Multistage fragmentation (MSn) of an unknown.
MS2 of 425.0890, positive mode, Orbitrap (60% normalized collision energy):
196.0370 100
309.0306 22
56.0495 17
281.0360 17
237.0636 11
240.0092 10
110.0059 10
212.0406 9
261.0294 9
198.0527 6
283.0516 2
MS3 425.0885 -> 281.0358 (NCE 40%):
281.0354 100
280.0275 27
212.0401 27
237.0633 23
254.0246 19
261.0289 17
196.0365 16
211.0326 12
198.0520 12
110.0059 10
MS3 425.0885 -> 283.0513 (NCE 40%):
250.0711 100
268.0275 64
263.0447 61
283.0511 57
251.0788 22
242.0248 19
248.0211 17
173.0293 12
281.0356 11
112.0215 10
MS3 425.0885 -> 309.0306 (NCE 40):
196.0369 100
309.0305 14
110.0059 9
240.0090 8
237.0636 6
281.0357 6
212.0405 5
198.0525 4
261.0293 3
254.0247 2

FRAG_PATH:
C18H16F3N4O3S+ -(C4H8N2O2)-> C14H8F3N2OS+
Adduct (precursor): [M+H]+
Empirical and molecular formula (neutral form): C18H15F3N4O3S
Which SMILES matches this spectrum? Cc1nn(-c2cccc(C(F)(F)F)c2)c2sc(C(=O)NCC3CNC(=O)O3)cc12
